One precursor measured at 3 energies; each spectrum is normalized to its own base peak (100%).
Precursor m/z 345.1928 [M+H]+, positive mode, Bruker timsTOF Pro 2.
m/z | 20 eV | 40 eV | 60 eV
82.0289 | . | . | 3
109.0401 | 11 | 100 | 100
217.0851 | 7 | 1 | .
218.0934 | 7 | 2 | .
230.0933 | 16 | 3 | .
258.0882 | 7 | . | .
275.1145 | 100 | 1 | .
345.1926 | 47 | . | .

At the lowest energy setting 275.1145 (C13H15N4O3+) is the base peak; at the highest, 109.0401 (C5H5N2O+) is.
{"fragments": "275.1145 C13H15N4O3+, 230.0933 C12H12N3O2+, 109.0401 C5H5N2O+", "formula": "C18H24N4O3", "smiles": "CC(C)C(C)NC(=O)COc1ccc(NC(=O)c2cnn(C)c2)cc1", "name": "1-methyl-N-(4-{[(3-methylbutan-2-yl)carbamoyl]methoxy}phenyl)-1H-pyrazole-4-carboxamide"}
